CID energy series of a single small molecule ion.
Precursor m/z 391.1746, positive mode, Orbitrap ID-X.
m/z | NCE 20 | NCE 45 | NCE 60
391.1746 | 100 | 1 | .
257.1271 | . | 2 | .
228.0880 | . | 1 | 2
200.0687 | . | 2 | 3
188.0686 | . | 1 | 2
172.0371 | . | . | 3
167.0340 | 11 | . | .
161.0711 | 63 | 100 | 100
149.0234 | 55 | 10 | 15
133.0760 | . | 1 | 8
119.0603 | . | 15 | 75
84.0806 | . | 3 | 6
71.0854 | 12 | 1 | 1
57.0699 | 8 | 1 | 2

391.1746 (C20H22F3N4O+) dominates at low energy and 161.0711 (C9H9N2O+) at high energy.
{"adduct": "[M+H]+", "fragments": "161.0711 C9H9N2O+; 119.0603 C7H7N2+", "formula": "C20H21F3N4O", "smiles": "O=c1[nH]c2ccccc2n1CCN1CCN(c2cccc(C(F)(F)F)c2)CC1", "name": "Flibanserin"}
